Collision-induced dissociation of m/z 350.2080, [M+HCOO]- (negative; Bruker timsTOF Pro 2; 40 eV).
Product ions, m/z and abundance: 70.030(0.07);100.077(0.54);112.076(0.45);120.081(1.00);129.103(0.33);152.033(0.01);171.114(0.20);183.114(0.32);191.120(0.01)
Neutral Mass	305.2103
Precursor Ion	C18H28N3O4-
Fragments	120.081 C8H10N-, 112.076 C6H10NO-, 100.077 C5H10NO-
Formula	C17H27N3O2
Rdbe	6
Groups	amide, aniline nitrogen, benzene ring
Name	3-[(3,5-dimethylphenyl)amino]-N-{2-[(propan-2-yl)carbamoyl]ethyl}propanamide
Smiles	c1(C)cc(C)cc(NCCC(=O)NCCC(=O)NC(C)C)c1
